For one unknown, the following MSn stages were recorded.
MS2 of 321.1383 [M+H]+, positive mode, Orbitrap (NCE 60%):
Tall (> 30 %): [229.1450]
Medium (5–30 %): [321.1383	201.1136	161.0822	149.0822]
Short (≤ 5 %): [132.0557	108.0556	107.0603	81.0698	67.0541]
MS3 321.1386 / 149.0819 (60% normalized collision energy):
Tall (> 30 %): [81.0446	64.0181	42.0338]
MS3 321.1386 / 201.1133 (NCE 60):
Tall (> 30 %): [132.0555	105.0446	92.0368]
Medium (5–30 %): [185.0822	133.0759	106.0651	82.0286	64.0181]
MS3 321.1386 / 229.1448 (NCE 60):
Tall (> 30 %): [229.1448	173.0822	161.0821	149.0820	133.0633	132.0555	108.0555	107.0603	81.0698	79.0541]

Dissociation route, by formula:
C15H21N4O2S+, minus C8H12O2S gives C7H9N4+
C15H21N4O2S+, minus C4H8O2S gives C11H13N4+
C15H21N4O2S+, minus C2H4O2S gives C13H17N4+
Q: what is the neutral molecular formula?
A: C15H20N4O2S
Q: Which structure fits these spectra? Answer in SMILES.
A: Cc1nc(N2CCCC3(CCS(=O)(=O)C3)C2)c2cc[nH]c2n1
